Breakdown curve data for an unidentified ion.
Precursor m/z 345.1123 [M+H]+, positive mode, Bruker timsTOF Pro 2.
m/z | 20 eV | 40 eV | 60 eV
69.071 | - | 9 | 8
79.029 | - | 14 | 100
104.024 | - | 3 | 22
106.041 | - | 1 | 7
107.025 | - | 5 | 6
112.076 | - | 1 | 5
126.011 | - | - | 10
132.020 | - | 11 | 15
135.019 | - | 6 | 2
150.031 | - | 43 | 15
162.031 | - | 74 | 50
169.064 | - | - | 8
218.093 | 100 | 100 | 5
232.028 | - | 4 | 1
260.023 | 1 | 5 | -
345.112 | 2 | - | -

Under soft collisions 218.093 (C11H12N3O2+) leads; under hard collisions 79.029 (C4H3N2+) leads.
{"fragments": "218.093 C11H12N3O2+, 162.031 C7H4N3O2+, 150.031 C6H4N3O2+, 132.020 C6H2N3O+, 104.024 C5H2N3+, 79.029 C4H3N2+", "formula": "C17H17ClN4O2", "smiles": "c1(Cl)ccc(NC(=O)c2nccnc2C(=O)N2CCC(C)C2)cc1"}
